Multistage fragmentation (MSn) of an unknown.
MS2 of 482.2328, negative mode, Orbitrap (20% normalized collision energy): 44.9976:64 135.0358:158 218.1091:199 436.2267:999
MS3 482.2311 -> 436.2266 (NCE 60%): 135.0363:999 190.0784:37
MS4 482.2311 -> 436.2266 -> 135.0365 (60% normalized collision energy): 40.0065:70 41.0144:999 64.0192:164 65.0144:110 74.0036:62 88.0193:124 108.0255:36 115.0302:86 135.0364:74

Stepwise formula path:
C24H29FN7O3- -(CH2O2)-> C23H27FN7O-
1. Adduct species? [M+HCOO]-
2. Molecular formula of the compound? C23H28FN7O
3. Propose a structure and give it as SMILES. CC(C)(C)c1ccc(NC(=O)N2CCN(Cc3nnnn3-c3ccc(F)cc3)CC2)cc1
